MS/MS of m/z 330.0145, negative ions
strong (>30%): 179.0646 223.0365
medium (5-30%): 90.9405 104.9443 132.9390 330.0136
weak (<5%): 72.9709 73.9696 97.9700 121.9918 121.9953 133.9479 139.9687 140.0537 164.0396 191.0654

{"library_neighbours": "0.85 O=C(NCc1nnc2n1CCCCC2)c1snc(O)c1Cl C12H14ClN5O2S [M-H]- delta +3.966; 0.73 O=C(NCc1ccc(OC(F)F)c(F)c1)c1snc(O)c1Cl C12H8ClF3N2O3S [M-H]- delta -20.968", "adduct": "[M-H]-", "neutral_mass": "331.0216", "candidate_formulas": "C12H14ClN3O2S2 (+0.5 ppm), C12H6ClN7O3 (-0.9 ppm), C16H11FNO2PS (-4.3 ppm), C12H8ClF6NO (+5.8 ppm), C12H11ClFN3O3S (+7.3 ppm); 99 CHNOPSFCl formulas within 10 ppm", "formula": "C12H14ClN3O2S2", "smiles": "CC(C)(C)c1csc(CNC(=O)c2snc(O)c2Cl)n1", "name": "N-[(4-tert-butyl-1,3-thiazol-2-yl)methyl]-4-chloro-3-hydroxy-1,2-thiazole-5-carboxamide", "instrument": "Bruker timsTOF Pro 2", "collision_energy": "40 eV", "ccs": "197.8"}
